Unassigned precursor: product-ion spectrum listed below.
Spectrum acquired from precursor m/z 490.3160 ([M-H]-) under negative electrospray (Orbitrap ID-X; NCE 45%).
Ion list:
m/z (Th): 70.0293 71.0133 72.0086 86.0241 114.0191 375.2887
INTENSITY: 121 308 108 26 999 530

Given [M-H]-, one obtains M = 490.3160 + 1.0073 = 491.3233 Da.
Elemental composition C28H45NO6 (-2.9 ppm, RDBE 7), picked from 28 formulas within 5 ppm.
Explaining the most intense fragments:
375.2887 C24H39O3-, loss of C4H5NO3
114.0191 C4H4NO3-, loss of C24H40O3
72.0086 C2H2NO2-, loss of C26H42O4
71.0133 C3H3O2-, loss of C25H41NO4
70.0293 C3H4NO-, loss of C25H40O5
Observed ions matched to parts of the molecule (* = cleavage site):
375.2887 *OC1CCC2(C)C(CCC3C2CCC2(C)C(C(C)CCC(=O)O)CCC32)C1
114.0191 *C(=O)C(N)CC(=O)O
72.0086 *OC(=O)C(*)N
71.0133 *CCC(=O)O
So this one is alpha-2,3-sialyltransferase-IN-1, C28H45NO6, with SMILES CC(CCC(=O)O)C1CCC2C3CCC4CC(OC(=O)C(N)CC(=O)O)CCC4(C)C3CCC12C.
